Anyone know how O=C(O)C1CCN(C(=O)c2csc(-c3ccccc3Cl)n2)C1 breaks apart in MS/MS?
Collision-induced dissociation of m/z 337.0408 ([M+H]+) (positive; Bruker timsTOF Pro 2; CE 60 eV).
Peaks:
84.975 84
111.000 95
123.000 56
137.003 36
150.011 650
154.972 52
158.007 36
159.014 432
162.011 158
166.973 120
193.983 999
221.979 345
